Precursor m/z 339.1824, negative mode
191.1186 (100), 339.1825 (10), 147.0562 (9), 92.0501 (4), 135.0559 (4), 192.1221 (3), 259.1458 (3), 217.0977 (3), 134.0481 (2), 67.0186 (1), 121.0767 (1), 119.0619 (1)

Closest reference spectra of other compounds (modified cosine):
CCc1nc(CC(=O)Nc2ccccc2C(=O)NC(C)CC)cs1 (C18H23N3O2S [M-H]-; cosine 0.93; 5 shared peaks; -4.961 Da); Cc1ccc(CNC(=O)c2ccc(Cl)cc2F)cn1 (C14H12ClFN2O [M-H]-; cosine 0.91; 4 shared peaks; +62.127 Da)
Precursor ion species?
[M-H]-
Molecular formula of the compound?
C19H24N4O2
Present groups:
amide; benzene ring; imidazole
Tentative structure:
CC(C)(C)NC(=O)c1cccc(NC(=O)C2CCn3cncc3C2)c1
Instrument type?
Bruker timsTOF Pro 2
CE:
40 eV
Collision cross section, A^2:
198.9
